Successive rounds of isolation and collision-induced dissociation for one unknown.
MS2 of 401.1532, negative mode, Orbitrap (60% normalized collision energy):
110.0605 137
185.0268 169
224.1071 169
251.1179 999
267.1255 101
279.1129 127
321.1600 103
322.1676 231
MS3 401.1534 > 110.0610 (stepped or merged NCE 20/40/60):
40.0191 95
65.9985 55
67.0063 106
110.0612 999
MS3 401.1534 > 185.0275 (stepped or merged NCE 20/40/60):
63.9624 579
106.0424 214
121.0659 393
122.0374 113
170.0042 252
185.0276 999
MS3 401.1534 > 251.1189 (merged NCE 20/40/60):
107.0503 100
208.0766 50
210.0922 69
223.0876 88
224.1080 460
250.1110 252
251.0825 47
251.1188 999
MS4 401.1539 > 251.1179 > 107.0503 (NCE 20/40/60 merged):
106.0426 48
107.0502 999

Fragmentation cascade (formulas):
C21H25N2O4S- -(C15H17NO3S)-> C6H8NO-
C21H25N2O4S- -(C13H16N2O)-> C8H9O3S-
ADDUCT: [M-H]-
FORMULA: C21H26N2O4S
SMILES: COc1ccc(S(=O)(=O)Nc2ccc3c(c2)CCCN3C(=O)C(C)C)cc1C
